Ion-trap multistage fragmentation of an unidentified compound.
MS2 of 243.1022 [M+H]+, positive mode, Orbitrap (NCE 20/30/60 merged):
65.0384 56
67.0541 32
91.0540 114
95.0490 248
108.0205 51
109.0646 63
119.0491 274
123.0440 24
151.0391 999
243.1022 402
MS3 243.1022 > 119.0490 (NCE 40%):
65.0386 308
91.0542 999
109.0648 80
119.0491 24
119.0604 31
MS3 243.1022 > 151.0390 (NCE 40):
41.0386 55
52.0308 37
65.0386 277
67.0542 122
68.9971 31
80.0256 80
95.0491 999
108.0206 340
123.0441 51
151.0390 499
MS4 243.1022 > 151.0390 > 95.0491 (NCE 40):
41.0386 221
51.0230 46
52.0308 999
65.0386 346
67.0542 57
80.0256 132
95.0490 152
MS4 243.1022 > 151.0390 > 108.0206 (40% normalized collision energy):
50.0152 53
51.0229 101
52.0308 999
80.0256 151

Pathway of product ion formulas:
C15H15O3+ -(C7H8O2)-> C8H7O+
C15H15O3+ -(C7H8)-> C8H7O3+ -(C2O2)-> C6H7O+
C15H15O3+ -(C7H8)-> C8H7O3+ -(C2H3O)-> C6H4O2+
- Formula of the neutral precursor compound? C15H14O3
- So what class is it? Benzene and substituted derivatives / Benzophenones
- SMILES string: c1(C(=O)c2ccc(OC)cc2O)ccc(C)cc1
- State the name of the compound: Mexenone
